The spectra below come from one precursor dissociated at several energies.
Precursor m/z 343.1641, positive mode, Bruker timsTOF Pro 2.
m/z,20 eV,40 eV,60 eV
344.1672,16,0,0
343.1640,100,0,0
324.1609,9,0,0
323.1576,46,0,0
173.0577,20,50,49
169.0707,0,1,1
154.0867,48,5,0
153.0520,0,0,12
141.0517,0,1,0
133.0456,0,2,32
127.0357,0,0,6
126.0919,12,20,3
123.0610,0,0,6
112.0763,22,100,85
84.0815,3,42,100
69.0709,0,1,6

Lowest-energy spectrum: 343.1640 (C17H22F3N2O2+) on top. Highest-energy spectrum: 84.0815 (C5H10N+) on top.
Adduct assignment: [M+H]+. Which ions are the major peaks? 323.1576 C17H21F2N2O2+; 173.0577 C9H8F3+; 154.0867 C8H12NO2+; 126.0919 C7H12NO+; 112.0763 C6H10NO+; 84.0815 C5H10N+. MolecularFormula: C17H21F3N2O2. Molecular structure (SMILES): CC(=O)N1CCCC(C(=O)NCc2ccc(C(F)(F)F)cc2C)C1.
